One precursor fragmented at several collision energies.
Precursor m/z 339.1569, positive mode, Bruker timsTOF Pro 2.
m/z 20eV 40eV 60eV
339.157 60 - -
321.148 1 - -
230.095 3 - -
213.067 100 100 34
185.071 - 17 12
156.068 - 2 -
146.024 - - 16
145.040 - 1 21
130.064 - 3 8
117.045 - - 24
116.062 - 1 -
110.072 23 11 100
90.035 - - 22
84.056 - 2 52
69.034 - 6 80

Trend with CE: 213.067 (C12H9N2O2+) dominant early, 110.072 (C5H8N3+) dominant late.
Q: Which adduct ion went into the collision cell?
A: [M+H]+
Q: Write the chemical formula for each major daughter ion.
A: 213.067 C12H9N2O2+, 185.071 C11H9N2O+, 145.040 C8H5N2O+, 117.045 C7H5N2+, 110.072 C5H8N3+, 90.035 C6H4N+, 84.056 C3H6N3+
Q: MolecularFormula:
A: C17H18N6O2
Q: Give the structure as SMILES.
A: CC(NC(=O)c1cccc(-c2noc(C3CC3)n2)c1)c1ncnn1C
